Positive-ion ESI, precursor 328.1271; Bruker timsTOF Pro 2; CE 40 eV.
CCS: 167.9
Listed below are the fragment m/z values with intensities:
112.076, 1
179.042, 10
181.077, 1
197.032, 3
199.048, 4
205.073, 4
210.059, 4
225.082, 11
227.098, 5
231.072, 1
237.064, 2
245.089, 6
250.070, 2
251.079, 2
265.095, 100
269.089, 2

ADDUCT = [M+H]+
NEUTRAL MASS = 327.1195
PRECURSOR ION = C15H17F3N3O2+
FRAGMENTS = 265.095 C14H12F3N2+; 245.089 C14H11F2N2+; 199.048 C9H6F3N2+; 197.032 C9H4F3N2+; 179.042 C9H5F2N2+
FORMULA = C15H16F3N3O2
RDBE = 8
GROUPS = amide; alcohol; aniline nitrogen; nitrile; benzene ring; piperidine; trifluoromethyl
SMILES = C1N(c2ccc(C#N)cc2C(F)(F)F)CCCC1(O)CC(N)=O
